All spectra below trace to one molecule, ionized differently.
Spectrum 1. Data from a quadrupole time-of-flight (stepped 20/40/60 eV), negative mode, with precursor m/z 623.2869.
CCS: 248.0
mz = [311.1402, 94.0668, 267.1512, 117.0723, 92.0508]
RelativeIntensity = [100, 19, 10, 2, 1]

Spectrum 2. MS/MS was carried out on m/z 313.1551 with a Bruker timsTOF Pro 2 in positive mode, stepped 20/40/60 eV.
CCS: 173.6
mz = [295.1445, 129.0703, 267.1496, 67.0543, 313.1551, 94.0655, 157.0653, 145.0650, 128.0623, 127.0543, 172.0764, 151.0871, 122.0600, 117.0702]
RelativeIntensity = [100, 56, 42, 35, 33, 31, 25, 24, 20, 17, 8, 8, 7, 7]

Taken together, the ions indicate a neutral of 312.1471 from 623.2869 as [2M-H]-; 312.1478 from 313.1551 as [M+H]+.
What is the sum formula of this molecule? C18H20N2O3. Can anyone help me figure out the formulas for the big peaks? from the [2M-H]- precursor, 311.1402 C18H19N2O3-; 267.1512 C17H19N2O-; 94.0668 C6H8N-. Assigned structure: N#CC1(C(=O)N2CC(C(=O)O)C(c3ccccc3)C2)CCCC1.
